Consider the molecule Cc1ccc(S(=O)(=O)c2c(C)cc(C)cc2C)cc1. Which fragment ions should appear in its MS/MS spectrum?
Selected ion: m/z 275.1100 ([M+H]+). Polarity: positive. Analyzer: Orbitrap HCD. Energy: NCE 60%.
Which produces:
          mass/charge    Relative intensity            annotation
               65.038                  0.10
               79.054                  0.08                 C6H7+
               91.054                  1.00                 C7H7+
              109.065                  0.15
              117.070                  0.08                 C9H9+
              119.085                  0.23                C9H11+
              121.065                  0.13
